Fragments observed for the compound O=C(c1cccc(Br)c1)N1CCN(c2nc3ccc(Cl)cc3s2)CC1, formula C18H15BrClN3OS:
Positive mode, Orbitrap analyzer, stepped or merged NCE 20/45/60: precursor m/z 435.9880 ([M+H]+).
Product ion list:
**big peaks [above 30% of base peak]** 182.9438 435.9876
**mid-size peaks [5-30%]** 172.9596 271.1080
**small peaks [below 5%]** 94.0410
